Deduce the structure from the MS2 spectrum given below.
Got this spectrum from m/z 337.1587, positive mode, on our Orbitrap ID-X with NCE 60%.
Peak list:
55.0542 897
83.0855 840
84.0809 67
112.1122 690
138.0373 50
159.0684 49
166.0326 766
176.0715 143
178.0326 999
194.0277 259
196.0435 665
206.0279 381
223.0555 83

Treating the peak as [M+H]+ leaves a neutral of 337.1587 - 1.0073 = 336.1514 Da.
Got 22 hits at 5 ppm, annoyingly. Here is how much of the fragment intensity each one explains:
C10H24N8OS2 -0.1 ppm, 69%
C17H24N2O3S +2.0 ppm, 99%
C12H25ClN6OS +4.5 ppm, 69%
Most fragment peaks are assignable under C17H24N2O3S, so it is kept (+2.0 ppm, RDBE 7).
Fragments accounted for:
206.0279 C10H8NO2S+, loss of C7H17NO
196.0435 C9H10NO2S+, loss of C8H15NO
178.0326 C9H8NOS+, loss of C8H17NO2
166.0326 C8H8NOS+, loss of C9H17NO2
112.1122 C7H14N+, loss of C10H11NO3S
83.0855 C6H11+, loss of C11H14N2O3S
55.0542 C4H7+, loss of C13H18N2O3S
Substructure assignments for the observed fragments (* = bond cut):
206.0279 *CC(=O)Nc1sc2c(c1C(*)=O)CCC2
196.0435 *Nc1sc2c(c1C(=O)OC)CCC2
178.0326 *CC(=O)Nc1sc2c(c1*)CCC2
112.1122 *CNC1CCCCC1
Compound: methyl 2-{[(cyclohexylamino)acetyl]amino}-5,6-dihydro-4H-cyclopenta[b]thiophene-3-carboxylate. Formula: C17H24N2O3S. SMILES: C1CCc2c1sc(NC(=O)CNC1CCCCC1)c2C(=O)OC.
